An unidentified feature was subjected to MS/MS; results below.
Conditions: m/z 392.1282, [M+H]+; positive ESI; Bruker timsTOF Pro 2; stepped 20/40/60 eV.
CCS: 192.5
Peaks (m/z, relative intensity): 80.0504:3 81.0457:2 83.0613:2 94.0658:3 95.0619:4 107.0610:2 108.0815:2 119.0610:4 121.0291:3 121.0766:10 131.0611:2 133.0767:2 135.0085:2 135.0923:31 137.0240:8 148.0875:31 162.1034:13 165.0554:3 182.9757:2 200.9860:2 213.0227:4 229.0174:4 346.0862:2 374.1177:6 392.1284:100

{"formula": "C18H21N3O5S", "rdbe": "10", "smiles": "CCOc1ccc(S(=O)(=O)N2CC=C(c3ccnn3C)CC2)cc1C(=O)O", "name": "2-ethoxy-5-{[4-(1-methyl-1H-pyrazol-5-yl)-1,2,3,6-tetrahydropyridin-1-yl]sulfonyl}benzoic acid"}
